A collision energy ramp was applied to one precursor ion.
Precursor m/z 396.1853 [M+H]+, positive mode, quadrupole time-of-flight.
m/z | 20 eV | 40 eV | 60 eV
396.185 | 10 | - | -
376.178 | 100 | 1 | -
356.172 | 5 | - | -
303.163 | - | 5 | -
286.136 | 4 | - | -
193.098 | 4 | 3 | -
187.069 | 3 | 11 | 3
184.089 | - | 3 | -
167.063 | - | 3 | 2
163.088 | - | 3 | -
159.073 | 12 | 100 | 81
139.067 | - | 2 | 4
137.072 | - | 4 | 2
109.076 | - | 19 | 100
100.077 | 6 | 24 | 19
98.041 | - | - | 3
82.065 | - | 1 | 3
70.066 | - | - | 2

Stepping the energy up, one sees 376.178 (C18H23FN5O3+) lose its lead to 109.076 (C6H9N2+).
{"formula": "C18H23F2N5O3", "smiles": "Cc1nn(C(F)F)c(C)c1CC(=O)NC1(c2nc(C3CC3)no2)CCOCC1"}
